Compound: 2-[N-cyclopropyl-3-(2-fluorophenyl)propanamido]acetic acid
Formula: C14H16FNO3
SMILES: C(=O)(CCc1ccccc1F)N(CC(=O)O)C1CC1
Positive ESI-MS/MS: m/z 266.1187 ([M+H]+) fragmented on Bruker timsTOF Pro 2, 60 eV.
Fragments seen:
(103.055 100) / (109.045 69) "C7H6F+" / (77.039 64) / (123.060 11) "C8H8F+" / (83.030 11) / (102.048 10) / (121.045 5) "C8H6F+" / (95.031 3) "C6H4F+" / (136.038 3) "C7H6NO2+" / (97.042 3) / (123.066 3)
Ion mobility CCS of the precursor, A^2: 155.5
